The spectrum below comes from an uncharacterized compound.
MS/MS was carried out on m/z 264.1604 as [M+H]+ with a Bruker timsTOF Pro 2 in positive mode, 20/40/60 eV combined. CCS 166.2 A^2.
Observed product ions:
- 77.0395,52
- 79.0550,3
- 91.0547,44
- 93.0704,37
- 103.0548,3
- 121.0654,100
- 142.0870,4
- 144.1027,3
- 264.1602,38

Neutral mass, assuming [M+H]+: 264.1604 - 1.0073 = 263.1531 Da.
Entry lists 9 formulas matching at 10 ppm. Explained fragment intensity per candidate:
C15H21NO3 +3.7 ppm, 79%
C13H18FN5 -5.7 ppm, 35%
C9H22N5O2P +7.6 ppm, 40%
C8H18FN7O2 +9.6 ppm, 19%
Best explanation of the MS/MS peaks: C15H21NO3 (+3.7 ppm, RDBE 6).
Reading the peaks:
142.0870 C7H12NO2+, loss of C8H10O
121.0654 C8H9O+, loss of C7H13NO2
93.0704 C7H9+, loss of C8H13NO3
91.0547 C7H7+, loss of C8H15NO3; benzyl/tropylium
77.0395 C6H5+, loss of C9H17NO3; phenyl
Q: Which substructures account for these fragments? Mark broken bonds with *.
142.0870 *N1CC(C)CC(C(=O)O)C1
121.0654 *Cc1ccc(CO)cc1
77.0395 *c1ccc(*)cc1
The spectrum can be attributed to 1-{[4-(hydroxymethyl)phenyl]methyl}-5-methylpiperidine-3-carboxylic acid, C15H21NO3, C1C(C)CN(Cc2ccc(CO)cc2)CC1C(=O)O.
